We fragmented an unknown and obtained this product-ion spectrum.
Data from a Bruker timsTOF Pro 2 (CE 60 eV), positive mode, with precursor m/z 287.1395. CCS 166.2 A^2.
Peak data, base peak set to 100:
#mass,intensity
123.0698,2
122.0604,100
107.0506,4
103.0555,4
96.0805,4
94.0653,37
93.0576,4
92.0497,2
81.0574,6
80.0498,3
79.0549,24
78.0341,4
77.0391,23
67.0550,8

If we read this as [M+H]+, the neutral should be 287.1395 - 1.0073 = 286.1322 Da.
Considering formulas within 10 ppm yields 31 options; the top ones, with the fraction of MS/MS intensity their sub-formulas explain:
C9H18N8OS -0.7 ppm, 100%
C16H18N2O3 +1.7 ppm, 100%
C13H19FN2O4 -2.3 ppm, 100%
C14H15FN6 -7.0 ppm, 100%
Product-ion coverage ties C16H18N2O3 with C14H15FN6; formula assigned as C16H18N2O3 (+1.7 ppm, RDBE 9).
MS2 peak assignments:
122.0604 C7H8NO+, loss of C9H11NO2
96.0805 C6H10N+, loss of C10H9NO3
94.0653 C6H8N+, loss of C10H11NO3
81.0574 C5H7N+, loss of C11H12NO3
79.0549 C6H7+, loss of C10H12N2O3
78.0341 C5H4N+, loss of C11H15NO3
77.0391 C6H5+, loss of C10H14N2O3; phenyl
Fragment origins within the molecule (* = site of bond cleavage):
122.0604 *C(=O)c1ccc(C)n1C
96.0805 *c1ccc(C)n1C
94.0653 *c1ccc(C)n1C
79.0549 *c1ccccc1
So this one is 3-[(1,5-dimethyl-1H-pyrrol-2-yl)formamido]-3-phenylpropanoic acid, C16H18N2O3, with SMILES Cc1ccc(C(=O)NC(CC(=O)O)c2ccccc2)n1C.
